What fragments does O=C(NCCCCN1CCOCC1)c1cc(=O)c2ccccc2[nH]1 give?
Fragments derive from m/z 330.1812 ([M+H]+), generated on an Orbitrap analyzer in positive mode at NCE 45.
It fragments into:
5 to 30%: 190.0496, 225.1026, 55.0540 | over 30%: 243.1129, 142.1223, 171.0552, 162.0547, 201.0658
